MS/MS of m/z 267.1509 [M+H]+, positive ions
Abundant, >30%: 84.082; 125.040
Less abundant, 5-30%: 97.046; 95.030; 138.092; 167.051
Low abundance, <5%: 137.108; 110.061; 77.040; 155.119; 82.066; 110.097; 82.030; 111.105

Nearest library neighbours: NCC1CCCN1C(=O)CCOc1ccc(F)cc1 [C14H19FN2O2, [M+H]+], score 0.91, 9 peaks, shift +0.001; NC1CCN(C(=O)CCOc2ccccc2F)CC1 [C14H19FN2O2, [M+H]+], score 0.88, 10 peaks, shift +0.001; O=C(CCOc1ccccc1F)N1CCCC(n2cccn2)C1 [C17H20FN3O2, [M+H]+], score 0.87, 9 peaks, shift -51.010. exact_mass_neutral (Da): 266.1431. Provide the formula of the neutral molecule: C14H19FN2O2. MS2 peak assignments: 125.040 C7H6FO+; 97.046 C6H6F+; 84.082 C5H10N+. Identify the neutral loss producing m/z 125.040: C7H14N2O. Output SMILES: NC1CCCN(C(=O)CCOc2ccccc2F)C1. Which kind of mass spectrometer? Bruker timsTOF Pro 2. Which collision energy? 40 eV. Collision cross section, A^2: 158.0.
